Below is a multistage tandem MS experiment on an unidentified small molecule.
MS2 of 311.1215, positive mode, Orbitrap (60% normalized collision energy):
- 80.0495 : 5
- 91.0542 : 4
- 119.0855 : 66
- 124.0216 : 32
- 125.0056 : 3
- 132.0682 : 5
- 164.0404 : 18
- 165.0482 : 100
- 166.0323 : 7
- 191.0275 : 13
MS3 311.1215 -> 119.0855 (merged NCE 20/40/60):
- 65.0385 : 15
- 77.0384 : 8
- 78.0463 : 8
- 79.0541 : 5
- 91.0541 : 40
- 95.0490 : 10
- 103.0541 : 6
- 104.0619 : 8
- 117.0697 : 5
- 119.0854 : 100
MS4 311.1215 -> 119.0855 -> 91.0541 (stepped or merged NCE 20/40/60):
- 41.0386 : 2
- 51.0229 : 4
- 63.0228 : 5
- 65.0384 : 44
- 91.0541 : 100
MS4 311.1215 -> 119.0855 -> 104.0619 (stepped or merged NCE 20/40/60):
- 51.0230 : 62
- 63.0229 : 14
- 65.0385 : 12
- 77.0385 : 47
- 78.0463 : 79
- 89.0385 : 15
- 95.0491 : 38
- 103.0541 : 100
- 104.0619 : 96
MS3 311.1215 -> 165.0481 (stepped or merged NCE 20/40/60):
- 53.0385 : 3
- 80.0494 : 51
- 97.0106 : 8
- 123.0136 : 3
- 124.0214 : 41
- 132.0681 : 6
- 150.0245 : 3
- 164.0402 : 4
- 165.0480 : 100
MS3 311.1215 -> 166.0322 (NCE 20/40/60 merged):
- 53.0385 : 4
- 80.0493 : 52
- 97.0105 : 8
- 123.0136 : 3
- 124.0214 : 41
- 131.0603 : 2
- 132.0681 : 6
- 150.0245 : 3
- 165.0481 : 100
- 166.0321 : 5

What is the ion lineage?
C18H19N2OS+ -(C9H8N2OS)-> C9H11+ -(C2H4)-> C7H7+
C18H19N2OS+ -(C9H8N2OS)-> C9H11+ -(CH3)-> C8H8+
C18H19N2OS+ -(C10H10O)-> C8H9N2S+
ADDUCT: [M+H]+
FORMULA: C18H18N2OS
SMILES: Cc1ccc(CC(=O)Nc2ccc3sc(C)nc3c2)c(C)c1
